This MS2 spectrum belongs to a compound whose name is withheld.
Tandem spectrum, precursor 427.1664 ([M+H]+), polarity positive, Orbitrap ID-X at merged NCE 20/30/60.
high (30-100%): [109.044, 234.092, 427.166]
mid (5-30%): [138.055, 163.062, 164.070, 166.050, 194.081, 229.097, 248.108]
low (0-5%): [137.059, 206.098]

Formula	C23H23FN2O5
Groups	amide, methoxy, benzene ring, pyridine, aryl fluoride
Smiles	COc1ccc(NC(=O)Cn2cc(OCc3ccccc3F)c(=O)cc2C)c(OC)c1
